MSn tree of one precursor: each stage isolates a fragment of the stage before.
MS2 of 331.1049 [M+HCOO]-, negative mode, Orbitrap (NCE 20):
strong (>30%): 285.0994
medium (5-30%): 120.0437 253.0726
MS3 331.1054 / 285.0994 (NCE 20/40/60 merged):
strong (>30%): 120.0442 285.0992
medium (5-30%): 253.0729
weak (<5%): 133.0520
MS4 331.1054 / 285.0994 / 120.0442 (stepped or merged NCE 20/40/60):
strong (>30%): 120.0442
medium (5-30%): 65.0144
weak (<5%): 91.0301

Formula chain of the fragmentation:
C15H15N4O5-, minus CH2O2 gives C14H13N4O3-, minus C9H9O3 gives C5H4N4-
formula	C14H14N4O3
smiles	N#Cc1c(NCc2cc3c(cc2OC)OCO3)n[nH]c1C
